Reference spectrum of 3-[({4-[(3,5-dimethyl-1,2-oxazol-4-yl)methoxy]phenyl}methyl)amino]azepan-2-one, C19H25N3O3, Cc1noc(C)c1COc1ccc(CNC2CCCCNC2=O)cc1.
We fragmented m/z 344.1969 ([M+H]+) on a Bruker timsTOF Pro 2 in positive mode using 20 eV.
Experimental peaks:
strong (>30%): 107.049 110.060 216.102
medium (5-30%): 129.103 133.065 141.103 147.081 159.080 175.076 188.107 238.155 344.197
Ion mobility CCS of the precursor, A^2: 176.3
